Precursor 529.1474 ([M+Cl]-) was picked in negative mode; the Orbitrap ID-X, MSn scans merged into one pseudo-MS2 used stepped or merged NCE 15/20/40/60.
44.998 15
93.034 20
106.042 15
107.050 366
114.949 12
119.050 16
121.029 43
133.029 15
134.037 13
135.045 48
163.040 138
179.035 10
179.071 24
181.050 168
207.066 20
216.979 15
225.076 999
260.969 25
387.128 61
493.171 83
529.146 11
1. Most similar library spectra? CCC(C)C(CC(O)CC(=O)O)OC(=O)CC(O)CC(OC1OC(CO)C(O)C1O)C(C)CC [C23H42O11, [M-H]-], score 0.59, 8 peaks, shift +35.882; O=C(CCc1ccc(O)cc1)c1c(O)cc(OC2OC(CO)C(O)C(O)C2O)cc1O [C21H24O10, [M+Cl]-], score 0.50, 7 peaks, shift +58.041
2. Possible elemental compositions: C24H30O11 (-1.6 ppm), C19H32FN4O6PS (+3.2 ppm), C21H31ClN8S2 (-4.4 ppm), C16H30F4N6O3S2 (+4.7 ppm); 178 CHNOPSFCl formulas within 5 ppm
3. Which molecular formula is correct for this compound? C24H30O11
4. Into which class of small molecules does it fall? Carbohydrates and carbohydrate conjugates
5. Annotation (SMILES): CC(O)C(O)(Cc1ccc(O)cc1)C(=O)OCc1ccc(OC2OC(CO)C(O)C(O)C2O)cc1
6. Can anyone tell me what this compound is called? challenge-204
